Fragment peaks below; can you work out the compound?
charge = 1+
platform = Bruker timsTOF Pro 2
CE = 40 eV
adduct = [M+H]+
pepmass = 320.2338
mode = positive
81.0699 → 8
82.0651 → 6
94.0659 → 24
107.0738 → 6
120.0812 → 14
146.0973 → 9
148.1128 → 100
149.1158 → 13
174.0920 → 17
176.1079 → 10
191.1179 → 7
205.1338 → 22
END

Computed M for [M+H]+: 320.2338 - 1.0073 = 319.2265
10 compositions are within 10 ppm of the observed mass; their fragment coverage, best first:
C18H29N3O2 +1.7 ppm, 100%
C11H26FN9O +6.5 ppm, 34%
C13H27F2N7 -9.6 ppm, 26%
C11H29N9S -0.4 ppm, 19%
C16H28F3N3 +9.4 ppm, 19%
The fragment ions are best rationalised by C18H29N3O2 (delta +1.7 ppm, RDBE 6).
With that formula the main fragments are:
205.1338 C12H17N2O+, loss of C6H13NO
191.1179 C11H15N2O+, loss of C7H15NO
176.1079 C11H14NO+, loss of C7H16N2O
174.0920 C11H12NO+, loss of C7H18N2O
148.1128 C10H14N+, loss of C8H16N2O2
146.0973 C10H12N+, loss of C8H18N2O2
120.0812 C8H10N+, loss of C10H20N2O2
94.0659 C6H8N+, loss of C12H22N2O2
81.0699 C6H9+, loss of C12H21N3O2
Each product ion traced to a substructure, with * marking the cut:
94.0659 *CN1CCCCC1*
Final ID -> CNC(=O)c1ccc(C2CCCCN2CC2CCCCO2)n1C | C18H29N3O2
